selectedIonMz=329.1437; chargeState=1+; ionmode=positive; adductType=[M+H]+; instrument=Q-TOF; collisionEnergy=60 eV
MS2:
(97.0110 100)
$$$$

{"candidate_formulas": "C13H23ClF2N2O3 (-0.3 ppm), C17H20N4OS (+2.0 ppm), C14H18F6N2 (-3.0 ppm), C13H26ClFN2O2S (-7.1 ppm), C9H19ClF2N8O (+7.9 ppm); 49 CHNOPSFCl formulas within 10 ppm", "formula": "C17H20N4OS", "fragments": "97.0110 C5H5S+", "groups": "amide, tertiary amine, nitrile, piperidine, thiophene", "name": "4-cyano-N-({1-[(thiophen-2-yl)methyl]piperidin-4-yl}methyl)-1H-pyrrole-2-carboxamide", "smiles": "N#Cc1c[nH]c(C(=O)NCC2CCN(Cc3cccs3)CC2)c1"}
